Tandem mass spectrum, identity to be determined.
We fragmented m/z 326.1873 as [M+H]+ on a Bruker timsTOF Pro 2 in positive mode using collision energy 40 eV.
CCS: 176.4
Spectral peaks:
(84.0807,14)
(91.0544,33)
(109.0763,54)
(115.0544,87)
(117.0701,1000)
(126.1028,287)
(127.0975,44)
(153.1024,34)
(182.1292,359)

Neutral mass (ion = [M+H]+): 326.1873 - 1.0073 = 325.1800 Da.
Tolerance 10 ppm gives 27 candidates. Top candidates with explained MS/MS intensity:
C16H24FN3O3 -0.4 ppm, 98%
C19H23N3O2 +3.1 ppm, 98%
C16H27N3O2S -7.3 ppm, 98%
Equal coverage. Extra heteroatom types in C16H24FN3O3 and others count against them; C19H23N3O2 stands (+3.1 ppm, RDBE 10).
Product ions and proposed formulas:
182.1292 C9H16N3O+, loss of C10H8O
153.1024 C8H13N2O+, loss of C11H11NO
127.0975 C7H13NO+, loss of C12H11N2O
126.1028 C6H12N3+, loss of C13H12O2
117.0701 C9H9+, loss of C10H15N3O2
115.0544 C9H7+, loss of C10H17N3O2
109.0763 C6H9N2+, loss of C13H15NO2
Fragment-to-structure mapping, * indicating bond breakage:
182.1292 *N1CCCC(c2noc(CC)n2)C1
117.0701 *C1CCc2ccccc21
115.0544 *C1CCc2ccccc21
Assigned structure CCc1nc(C2CCCN(C(=O)C3CCc4ccccc43)C2)no1; molecular formula C19H23N3O2.
